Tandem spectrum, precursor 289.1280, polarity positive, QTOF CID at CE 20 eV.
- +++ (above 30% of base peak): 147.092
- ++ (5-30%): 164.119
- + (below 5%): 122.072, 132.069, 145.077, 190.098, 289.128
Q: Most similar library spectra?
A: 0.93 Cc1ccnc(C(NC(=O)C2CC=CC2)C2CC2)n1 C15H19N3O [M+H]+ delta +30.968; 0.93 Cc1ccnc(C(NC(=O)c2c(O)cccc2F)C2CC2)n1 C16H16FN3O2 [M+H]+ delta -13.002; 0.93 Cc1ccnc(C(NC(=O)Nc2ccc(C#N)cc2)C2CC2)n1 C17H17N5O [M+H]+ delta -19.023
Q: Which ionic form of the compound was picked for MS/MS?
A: [M+H]+
Q: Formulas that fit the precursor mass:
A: C12H15F3N4O (+3.2 ppm), C9H22ClFN4OS (+7.1 ppm), C15H14F2N4 (+7.2 ppm); 31 CHNOPSFCl formulas within 10 ppm
Q: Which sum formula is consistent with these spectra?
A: C12H15F3N4O
Q: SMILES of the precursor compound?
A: Cc1ccnc(C(NC(=O)NCC(F)(F)F)C2CC2)n1
